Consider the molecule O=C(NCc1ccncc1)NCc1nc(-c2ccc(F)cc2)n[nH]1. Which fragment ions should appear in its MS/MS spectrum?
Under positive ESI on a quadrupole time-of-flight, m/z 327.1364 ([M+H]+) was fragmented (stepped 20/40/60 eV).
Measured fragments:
80.050 6
92.050 8
93.058 10
107.061 6
109.076 7
122.040 73
135.056 32
176.062 82
193.089 100
194.087 13
219.068 6
327.137 8
